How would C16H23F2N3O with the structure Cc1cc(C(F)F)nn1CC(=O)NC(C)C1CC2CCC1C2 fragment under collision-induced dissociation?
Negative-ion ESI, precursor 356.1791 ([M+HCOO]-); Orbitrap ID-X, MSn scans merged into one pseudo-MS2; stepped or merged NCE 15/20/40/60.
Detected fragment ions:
44.9978/100.0
105.0459/2.8 = C6H5N2-
125.0519/29.2 = C6H6FN2-
145.0581/16.2 = C6H7F2N2-
310.1735/21.8 = C16H22F2N3O-
